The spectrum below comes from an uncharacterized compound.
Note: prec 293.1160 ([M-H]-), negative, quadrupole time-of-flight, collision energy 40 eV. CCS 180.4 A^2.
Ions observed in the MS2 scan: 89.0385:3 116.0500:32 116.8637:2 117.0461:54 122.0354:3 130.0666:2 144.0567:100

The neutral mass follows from [M-H]- as 293.1160 + 1.0073 = 294.1233 Da.
Mass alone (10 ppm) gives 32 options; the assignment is C15H14N6O, error +1.2 ppm, RDBE 12.
Subformula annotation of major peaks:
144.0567 C8H6N3-, loss of C7H7N3O
122.0354 C5H4N3O-, loss of C10H9N3
Possible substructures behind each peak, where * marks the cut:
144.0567 *n1cc(-c2ccccc2)nn1
Best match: 4-phenyl-1-[1-(1H-pyrazole-3-carbonyl)azetidin-3-yl]-1H-1,2,3-triazole (C15H14N6O), SMILES O=C(c1cc[nH]n1)N1CC(n2cc(-c3ccccc3)nn2)C1
